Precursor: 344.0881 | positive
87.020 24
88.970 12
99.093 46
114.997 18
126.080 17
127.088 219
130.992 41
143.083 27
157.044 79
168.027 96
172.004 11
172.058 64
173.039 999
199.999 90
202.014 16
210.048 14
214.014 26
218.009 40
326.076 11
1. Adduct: [M+H]+
2. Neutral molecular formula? C14H15F2N3O3S
3. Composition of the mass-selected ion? C14H16F2N3O3S+
4. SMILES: CC(C)c1noc(CS(=O)CC(=O)Nc2ccc(F)c(F)c2)n1
5. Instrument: Bruker timsTOF Pro 2
6. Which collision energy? 20 eV
7. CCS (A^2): 171.3
